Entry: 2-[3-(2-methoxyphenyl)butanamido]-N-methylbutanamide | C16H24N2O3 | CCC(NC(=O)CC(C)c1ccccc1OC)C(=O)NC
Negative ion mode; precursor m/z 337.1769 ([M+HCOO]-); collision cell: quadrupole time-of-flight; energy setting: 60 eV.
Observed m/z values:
mz,intensity
272.0331,2
185.1391,3
183.0785,7
160.0750,24
158.0614,47
144.0462,16
116.0505,43
115.0870,100
113.0708,6
98.0609,12
Ion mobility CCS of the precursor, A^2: 179.9
